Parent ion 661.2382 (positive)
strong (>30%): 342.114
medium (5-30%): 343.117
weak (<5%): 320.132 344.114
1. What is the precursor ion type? [2M+Na]+
2. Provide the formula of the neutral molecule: C17H21NO3S
3. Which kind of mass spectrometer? Bruker timsTOF Pro 2
4. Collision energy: 20 eV
5. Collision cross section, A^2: 253.9
